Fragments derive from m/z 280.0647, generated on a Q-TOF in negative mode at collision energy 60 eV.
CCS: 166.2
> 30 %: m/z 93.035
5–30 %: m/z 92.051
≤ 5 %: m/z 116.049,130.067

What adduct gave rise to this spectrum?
[M-H]-
Composition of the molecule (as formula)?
C13H15NO4S
Give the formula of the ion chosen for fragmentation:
C13H14NO4S-
Peak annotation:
93.035 C6H5O-
Compound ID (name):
3-(2-phenoxyacetamido)thiolane-3-carboxylic acid
Which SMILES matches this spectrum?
O=C(COc1ccccc1)NC1(C(=O)O)CCSC1
